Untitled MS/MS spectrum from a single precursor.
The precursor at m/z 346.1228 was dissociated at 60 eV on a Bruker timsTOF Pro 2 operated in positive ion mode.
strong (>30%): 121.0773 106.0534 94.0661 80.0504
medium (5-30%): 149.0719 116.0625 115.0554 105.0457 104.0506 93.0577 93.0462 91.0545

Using [M+H]+, the arithmetic 346.1228 - 1.0073 gives 345.1155 Da for M.
72 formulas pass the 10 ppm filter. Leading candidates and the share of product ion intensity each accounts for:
C10H19N9OS2 +0.4 ppm, 100%
C17H17ClFN5 -0.4 ppm, 100%
C15H13F2N7O +1.6 ppm, 100%
C17H19N3O3S +2.4 ppm, 100%
C13H19N3O8 -4.9 ppm, 100%
Although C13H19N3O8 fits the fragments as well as C17H19N3O3S does, the formula is C17H19N3O3S (+2.4 ppm, RDBE 10).
Peak-by-peak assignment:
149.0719 C8H9N2O+, loss of C9H11NO2S
121.0773 C7H9N2+, loss of C10H11NO3S
116.0625 C9H8+, loss of C8H12N3O3S
115.0554 C9H7+, loss of C8H13N3O3S
106.0534 C6H6N2+, loss of C11H14NO3S
105.0457 C6H5N2+, loss of C11H15NO3S
93.0462 C5H5N2+, loss of C12H15NO3S
Suggested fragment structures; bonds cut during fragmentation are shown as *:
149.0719 *C(=O)c1cn(C)nc1C1CC1
121.0773 *c1cn(C)nc1C1CC1
106.0534 *c1cn(*)nc1C1CC1
105.0457 *c1cn(*)nc1C1CC1
Verdict: 3-cyclopropyl-N-[(1,1-dioxo-2,3-dihydro-1lambda6-benzothiophen-3-yl)methyl]-1-methyl-1H-pyrazole-4-carboxamide, formula C17H19N3O3S, SMILES Cn1cc(C(=O)NCC2CS(=O)(=O)c3ccccc32)c(C2CC2)n1.
